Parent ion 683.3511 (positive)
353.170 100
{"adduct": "[2M+Na]+", "formula": "C16H22N6O2", "instrument": "Bruker timsTOF Pro 2", "collision_energy": "20 eV", "ccs": "264.0"}
